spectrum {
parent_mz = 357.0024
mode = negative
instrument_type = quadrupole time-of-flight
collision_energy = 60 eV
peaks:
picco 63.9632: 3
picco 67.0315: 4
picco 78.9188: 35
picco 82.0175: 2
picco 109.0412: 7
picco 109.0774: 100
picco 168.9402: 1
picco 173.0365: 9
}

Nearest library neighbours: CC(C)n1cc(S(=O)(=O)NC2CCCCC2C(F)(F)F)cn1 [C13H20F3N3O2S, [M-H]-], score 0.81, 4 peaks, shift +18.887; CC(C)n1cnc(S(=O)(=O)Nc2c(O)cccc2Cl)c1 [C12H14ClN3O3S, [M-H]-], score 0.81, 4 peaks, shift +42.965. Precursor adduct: [M-H]-. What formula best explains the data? C12H15BrN4O2S. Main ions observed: 109.0774 C6H9N2-, 78.9188 Br-, 67.0315 C3H3N2-, 63.9632 O2S-. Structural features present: sulfonamide, pyridine, imidazole, aryl bromide. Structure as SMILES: Cc1cc(Br)cnc1NS(=O)(=O)c1cn(C(C)C)cn1. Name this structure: N-(5-bromo-3-methylpyridin-2-yl)-1-(propan-2-yl)-1H-imidazole-4-sulfonamide.
